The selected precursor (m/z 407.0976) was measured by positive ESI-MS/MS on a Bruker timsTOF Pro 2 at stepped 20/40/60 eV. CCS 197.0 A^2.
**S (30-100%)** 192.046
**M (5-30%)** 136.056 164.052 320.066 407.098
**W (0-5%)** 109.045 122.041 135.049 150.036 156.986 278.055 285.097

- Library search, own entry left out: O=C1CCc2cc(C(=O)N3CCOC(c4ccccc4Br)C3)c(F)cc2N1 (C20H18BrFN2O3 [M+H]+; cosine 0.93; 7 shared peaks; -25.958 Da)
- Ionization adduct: [M+H]+
- Exact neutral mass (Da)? 406.0896
- Formulas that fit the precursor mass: C14H21F3O8S (-1.5 ppm), C20H17ClF2N2O3 (+1.8 ppm), C12H24ClFN4O4S2 (-2.0 ppm), C10H20F5N2O7P (-6.2 ppm), C16H20ClFN2O7 (-9.8 ppm); 227 CHNOPSFCl formulas within 10 ppm
- Which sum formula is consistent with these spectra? C20H17ClF2N2O3
- Peak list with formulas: 320.066 C17H13ClF2NO+
- Structure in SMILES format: O=C1CCc2cc(C(=O)N3CCOC(c4ccc(F)c(Cl)c4)C3)c(F)cc2N1
- Title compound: 6-[2-(3-chloro-4-fluorophenyl)morpholine-4-carbonyl]-7-fluoro-1,2,3,4-tetrahydroquinolin-2-one
